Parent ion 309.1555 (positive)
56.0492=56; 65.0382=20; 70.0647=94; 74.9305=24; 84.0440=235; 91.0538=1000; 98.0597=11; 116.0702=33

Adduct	[M+H]+
Neutral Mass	308.1485
Candidate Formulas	C14H20N4O4 (-0.8 ppm), C14H28O3S2 (+0.8 ppm), C14H26ClFN2S (-2.3 ppm), C11H21FN4O5 (-4.5 ppm), C7H17F5N8 (-4.6 ppm); 12 CHNOPSFCl formulas within 5 ppm
Formula	C14H20N4O4
Diagnostic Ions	91.0538 = benzyl/tropylium
Smiles	NC(N)=NCCCC(NC(=O)OCc1ccccc1)C(=O)O
Instrument	Orbitrap ID-X
Collision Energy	NCE 60
